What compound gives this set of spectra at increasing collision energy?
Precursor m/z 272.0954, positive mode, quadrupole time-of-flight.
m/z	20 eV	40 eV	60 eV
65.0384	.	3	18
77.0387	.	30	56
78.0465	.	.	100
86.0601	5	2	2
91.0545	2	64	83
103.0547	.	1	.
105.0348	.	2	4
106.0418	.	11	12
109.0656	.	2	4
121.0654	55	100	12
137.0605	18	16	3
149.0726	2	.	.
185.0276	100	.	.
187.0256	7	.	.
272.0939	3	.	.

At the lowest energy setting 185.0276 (C8H9O3S+) is the base peak; at the highest, 78.0465 (C6H6+) is.
In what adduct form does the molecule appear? [M+H]+. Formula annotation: C12H17NO4S. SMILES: COc1cc(C)ccc1S(=O)(=O)N1CCOCC1. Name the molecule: 4-(2-methoxy-4-methylbenzenesulfonyl)morpholine.
